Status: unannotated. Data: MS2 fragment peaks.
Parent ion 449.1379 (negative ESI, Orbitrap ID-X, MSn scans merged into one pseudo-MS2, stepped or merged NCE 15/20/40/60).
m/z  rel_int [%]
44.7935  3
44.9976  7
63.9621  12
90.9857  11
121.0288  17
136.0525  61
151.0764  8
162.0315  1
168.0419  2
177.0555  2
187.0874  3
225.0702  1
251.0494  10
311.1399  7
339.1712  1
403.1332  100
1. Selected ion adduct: [M+HCOO]-
2. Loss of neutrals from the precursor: CH2O2 (formic acid from the adduct) to 403.1332
3. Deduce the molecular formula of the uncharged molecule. C20H24N2O5S
4. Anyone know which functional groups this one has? amide; methoxy; aniline nitrogen; sulfonamide; benzene ring
5. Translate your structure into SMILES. O(C)c1cc(CC(=O)Nc2cc(N3CCCS3(=O)=O)ccc2C)ccc1OC
